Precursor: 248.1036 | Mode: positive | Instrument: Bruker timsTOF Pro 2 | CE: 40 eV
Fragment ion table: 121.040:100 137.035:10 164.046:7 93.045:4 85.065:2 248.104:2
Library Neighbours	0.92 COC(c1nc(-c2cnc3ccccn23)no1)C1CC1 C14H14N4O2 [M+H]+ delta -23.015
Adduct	[M+H]+
Neutral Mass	247.0957
Candidate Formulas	C7H16F3N3OS (-1.2 ppm), C12H13N3O3 (+2.6 ppm), C12H13F4N (-8.5 ppm); 14 CHNOPSFCl formulas within 10 ppm
Formula	C12H13N3O3
Smiles	Oc1cncc(-c2noc(C3CCCCO3)n2)c1
